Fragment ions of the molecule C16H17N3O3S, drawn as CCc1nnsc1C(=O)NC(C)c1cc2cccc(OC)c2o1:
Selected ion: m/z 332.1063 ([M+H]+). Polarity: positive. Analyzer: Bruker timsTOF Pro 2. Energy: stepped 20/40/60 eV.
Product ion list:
91.055:9[C7H7+] 104.062:3[C8H8+] 107.050:2[C7H7O+] 115.038:39 116.061:2[C9H8+] 117.071:3[C9H9+] 131.050:5[C9H7O+] 132.058:10 144.059:4[C5H10N3S+] 147.081:5[C10H11O+] 158.039:51[C5H8N3OS+] 160.053:14 175.076:100[C11H11O2+] 232.097:3 332.108:20[C16H18N3O3S+]
Collision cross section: 176.2
